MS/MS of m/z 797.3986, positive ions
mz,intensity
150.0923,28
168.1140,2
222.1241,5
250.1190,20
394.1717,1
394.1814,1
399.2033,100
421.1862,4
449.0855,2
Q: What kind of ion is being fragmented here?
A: [2M+H]+
Q: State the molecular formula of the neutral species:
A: C21H26N4O4
Q: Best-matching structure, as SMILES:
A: COc1ccc(C)cc1N1CC(C(=O)Nc2cnn(CC3CCCO3)c2)CC1=O
Q: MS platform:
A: Bruker timsTOF Pro 2
Q: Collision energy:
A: stepped 20/40/60 eV
Q: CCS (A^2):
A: 277.2
